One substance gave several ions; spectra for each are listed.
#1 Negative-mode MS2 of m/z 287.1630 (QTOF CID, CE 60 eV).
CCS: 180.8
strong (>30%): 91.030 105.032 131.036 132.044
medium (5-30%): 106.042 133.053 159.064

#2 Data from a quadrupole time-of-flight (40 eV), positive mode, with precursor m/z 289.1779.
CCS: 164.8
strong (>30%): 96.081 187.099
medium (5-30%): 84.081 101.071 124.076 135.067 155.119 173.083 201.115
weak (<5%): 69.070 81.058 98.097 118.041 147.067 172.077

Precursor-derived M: 288.1703 from 287.1630 as [M-H]-, 288.1706 from 289.1779 as [M+H]+.
- Which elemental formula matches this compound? C14H20N6O
- Assign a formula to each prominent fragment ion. from the [M-H]- precursor, 133.053 C6H5N4-; 131.036 C6H3N4-
- SMILES: CNC(=O)CN1CCC(Nc2ncnc3[nH]ccc23)CC1
